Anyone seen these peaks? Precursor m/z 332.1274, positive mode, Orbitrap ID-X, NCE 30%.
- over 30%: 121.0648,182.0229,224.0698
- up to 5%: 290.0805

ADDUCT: [M+H]+
NEUTRAL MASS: 331.1200
FORMULA: C16H18ClN5O
FRAGMENTS: 224.0698 C9H11ClN5+, 182.0229 C6H5ClN5+, 121.0648 C8H9O+
GROUPS: methoxy; benzene ring; imidazole; pyrimidine; aryl chloride
SMILES: n1c(Cl)nc2c(ncn2C(C)C)c1NCc1ccc(OC)cc1
